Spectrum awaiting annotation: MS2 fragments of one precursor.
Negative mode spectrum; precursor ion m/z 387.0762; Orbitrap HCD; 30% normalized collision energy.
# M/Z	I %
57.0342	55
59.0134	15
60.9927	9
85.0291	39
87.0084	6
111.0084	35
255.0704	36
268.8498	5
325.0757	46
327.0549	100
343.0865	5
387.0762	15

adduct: [M-H]-
neutral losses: C2H4O2 (acetic acid) to 327.0549
formula: C18H22Cl2O5
smiles: O=C(O)CC1(O)CC(CCCCCCc2ccc(Cl)cc2Cl)OC1=O
